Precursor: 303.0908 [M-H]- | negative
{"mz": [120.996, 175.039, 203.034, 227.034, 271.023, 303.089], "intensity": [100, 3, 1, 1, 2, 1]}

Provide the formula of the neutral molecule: C13H20O6S. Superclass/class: Fatty acids and conjugates. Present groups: carboxylic acid, lactone, ketone, alcohol, thioether. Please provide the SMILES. CC1CCC(=O)CC(SCC(O)C(=O)O)CCC(=O)O1. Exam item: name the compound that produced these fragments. 2-hydroxy-3-(10-methyl-2,7-dioxooxecan-5-yl)sulfanylpropanoic acid. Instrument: Orbitrap ID-X. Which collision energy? stepped or merged NCE 15/20/60.
